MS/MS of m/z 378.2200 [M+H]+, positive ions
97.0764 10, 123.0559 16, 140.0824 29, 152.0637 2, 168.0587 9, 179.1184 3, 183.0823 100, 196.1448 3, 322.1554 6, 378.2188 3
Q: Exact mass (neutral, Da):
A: 377.2115
Q: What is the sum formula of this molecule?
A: C20H28FN3O3
Q: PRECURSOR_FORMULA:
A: C20H29FN3O3+
Q: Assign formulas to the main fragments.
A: 196.1448 C10H18N3O+; 183.0823 C10H12FO2+; 97.0764 C5H9N2+
Q: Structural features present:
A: amide; methoxy; benzene ring; pyrazole; aryl fluoride
Q: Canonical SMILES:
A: c1(CC)c(C(=O)NC(C)c2cc(OC)c(OC)cc2F)cnn1CC(C)C
Q: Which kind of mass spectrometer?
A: Bruker timsTOF Pro 2
Q: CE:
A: 40 eV
Q: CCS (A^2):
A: 202.2
